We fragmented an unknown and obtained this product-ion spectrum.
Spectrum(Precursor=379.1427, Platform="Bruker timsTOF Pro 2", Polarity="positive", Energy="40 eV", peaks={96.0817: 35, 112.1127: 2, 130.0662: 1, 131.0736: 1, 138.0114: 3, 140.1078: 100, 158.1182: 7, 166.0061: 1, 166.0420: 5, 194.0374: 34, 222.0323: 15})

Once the [M+H]+ adduct is accounted for, M = 379.1427 - 1.0073 = 378.1354 Da.
Taking C19H23ClN2O4 from the 124 candidates at 10 ppm (+2.1 ppm error, RDBE 9).
Reading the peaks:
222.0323 C11H9ClNO2+, loss of C8H15NO2
194.0374 C10H9ClNO+, loss of C9H15NO3
166.0420 C9H9ClN+, loss of C10H15NO4
158.1182 C8H16NO2+, loss of C11H8ClNO2
140.1078 C8H14NO+, loss of C11H10ClNO3
96.0817 C6H10N+, loss of C13H14ClNO4
Annotation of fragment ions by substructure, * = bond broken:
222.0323 *C(=O)C1CCN(c2ccc(Cl)cc2)C1=O
194.0374 *C1CCN(c2ccc(Cl)cc2)C1=O
158.1182 *N1CCCC(CCC(=O)O)C1
96.0817 *CC1CCCN(*)C1
With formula C19H23ClN2O4, the structure that explains the spectrum is O=C(O)CCC1CCCN(C(=O)C2CCN(c3ccc(Cl)cc3)C2=O)C1.
